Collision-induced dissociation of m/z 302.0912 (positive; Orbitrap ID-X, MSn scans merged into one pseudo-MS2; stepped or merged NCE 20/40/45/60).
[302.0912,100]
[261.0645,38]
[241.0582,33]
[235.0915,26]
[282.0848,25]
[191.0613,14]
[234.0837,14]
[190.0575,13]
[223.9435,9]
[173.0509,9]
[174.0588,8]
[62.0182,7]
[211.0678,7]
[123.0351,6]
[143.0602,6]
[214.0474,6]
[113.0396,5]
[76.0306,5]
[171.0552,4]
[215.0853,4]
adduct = [M+H]+
formula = C13H11F4N3O
name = N-[4-(difluoromethoxy)phenyl]-6-(difluoromethyl)-2-methylpyrimidin-4-amine
smiles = Cc1nc(Nc2ccc(OC(F)F)cc2)cc(C(F)F)n1
